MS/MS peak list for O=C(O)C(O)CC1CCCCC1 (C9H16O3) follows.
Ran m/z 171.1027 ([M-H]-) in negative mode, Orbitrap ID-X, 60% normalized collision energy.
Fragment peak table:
- major (>30%): 125.0966
- moderate (5-30%): 123.0809, 69.0341
- minor (<5%): 95.0496, 44.9977, 72.9925, 43.0184
